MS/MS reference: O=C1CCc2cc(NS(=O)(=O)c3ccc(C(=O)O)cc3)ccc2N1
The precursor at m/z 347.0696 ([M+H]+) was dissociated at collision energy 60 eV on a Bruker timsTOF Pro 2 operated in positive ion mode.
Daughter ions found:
LARGE [> 30 %] | 107.0740; 117.0578; 133.0766; 134.0606; 143.0606; 144.0684; 161.0720; 162.0791
